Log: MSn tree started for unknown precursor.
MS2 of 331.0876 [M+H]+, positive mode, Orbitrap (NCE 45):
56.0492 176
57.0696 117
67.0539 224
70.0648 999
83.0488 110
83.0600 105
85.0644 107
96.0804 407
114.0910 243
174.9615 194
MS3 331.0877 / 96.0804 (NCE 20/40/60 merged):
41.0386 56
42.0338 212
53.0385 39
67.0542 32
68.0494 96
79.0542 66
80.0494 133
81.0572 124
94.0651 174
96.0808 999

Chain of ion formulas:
C14H20ClN2O3S+, minus C8H10ClNO3S gives C6H10N+
Q: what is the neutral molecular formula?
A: C14H19ClN2O3S
Q: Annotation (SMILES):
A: C1(NS(=O)(=O)c2ccccc2Cl)CN(C2CCOCC2)C1
